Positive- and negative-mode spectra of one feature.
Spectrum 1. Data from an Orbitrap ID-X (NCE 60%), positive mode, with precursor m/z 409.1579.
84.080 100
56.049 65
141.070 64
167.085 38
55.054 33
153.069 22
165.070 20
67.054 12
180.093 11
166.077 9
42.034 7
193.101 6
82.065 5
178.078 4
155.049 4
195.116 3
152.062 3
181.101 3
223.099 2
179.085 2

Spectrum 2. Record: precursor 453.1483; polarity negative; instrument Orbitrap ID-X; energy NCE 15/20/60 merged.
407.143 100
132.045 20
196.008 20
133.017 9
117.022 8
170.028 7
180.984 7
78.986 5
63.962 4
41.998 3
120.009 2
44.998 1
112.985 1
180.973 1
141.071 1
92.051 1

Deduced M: 408.1506 from 409.1579 as [M+H]+; 408.1501 from 453.1483 as [M+HCOO]-.
formula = C23H24N2O3S
fragments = from the [M+HCOO]- precursor, 407.143 C23H23N2O3S-; 196.008 C8H6NO3S-; 170.028 C7H8NO2S-; 132.045 C8H6NO-; 117.022 C7H3NO-
smiles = CS(=O)(=O)c1cccc(NC(=O)N2CCC(c3cccc4ccccc34)CC2)c1
